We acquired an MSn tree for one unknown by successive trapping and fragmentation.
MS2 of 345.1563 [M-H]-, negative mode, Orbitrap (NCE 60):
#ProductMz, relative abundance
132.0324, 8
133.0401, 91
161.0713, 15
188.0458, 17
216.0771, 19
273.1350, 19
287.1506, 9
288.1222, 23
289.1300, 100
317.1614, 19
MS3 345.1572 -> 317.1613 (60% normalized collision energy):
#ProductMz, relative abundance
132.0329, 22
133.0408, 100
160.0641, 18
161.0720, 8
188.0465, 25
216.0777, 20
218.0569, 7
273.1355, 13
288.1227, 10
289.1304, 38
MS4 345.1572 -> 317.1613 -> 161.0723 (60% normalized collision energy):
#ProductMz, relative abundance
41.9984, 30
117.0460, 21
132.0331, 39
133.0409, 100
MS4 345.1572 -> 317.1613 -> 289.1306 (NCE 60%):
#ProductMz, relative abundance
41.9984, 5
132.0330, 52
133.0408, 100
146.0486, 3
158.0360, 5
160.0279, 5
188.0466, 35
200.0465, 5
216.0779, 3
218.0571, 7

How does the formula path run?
C17H21N4O4- -(CO)-> C16H21N4O3- -(C7H12N2O2)-> C9H9N2O-
C17H21N4O4- -(CO)-> C16H21N4O3- -(C2H4)-> C14H17N4O3-
Formula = C17H22N4O4
Smiles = CCn1c(=O)c(=O)[nH]c2cc(C(=O)NCC3CN(C)CCO3)ccc21
